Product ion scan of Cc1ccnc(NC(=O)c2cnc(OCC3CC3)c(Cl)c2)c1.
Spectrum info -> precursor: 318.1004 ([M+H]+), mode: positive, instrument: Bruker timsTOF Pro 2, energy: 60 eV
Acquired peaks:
Strong: 72.9845, 92.0496 [C6H6N+], 109.0763 [C6H9N2+], 127.9899 [C5H3ClNO+], 155.9852 [C6H3ClNO2+] | Medium: 65.0393, 99.9951 [C4H3ClN+]
